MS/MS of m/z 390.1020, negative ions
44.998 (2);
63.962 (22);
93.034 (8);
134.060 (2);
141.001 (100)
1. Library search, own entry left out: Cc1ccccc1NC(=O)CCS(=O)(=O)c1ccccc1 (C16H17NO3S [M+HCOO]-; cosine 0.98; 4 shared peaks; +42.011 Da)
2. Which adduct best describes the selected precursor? [M+HCOO]-
3. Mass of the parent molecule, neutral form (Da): 345.1035
4. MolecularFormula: C18H19NO4S
5. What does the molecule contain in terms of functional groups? amide; sulfone; ketone; benzene ring
6. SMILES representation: CC(=O)c1cccc(NC(=O)CCCS(=O)(=O)c2ccccc2)c1
7. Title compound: N-(3-acetylphenyl)-4-(benzenesulfonyl)butanamide
8. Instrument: Orbitrap ID-X
9. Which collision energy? 60% (normalized)
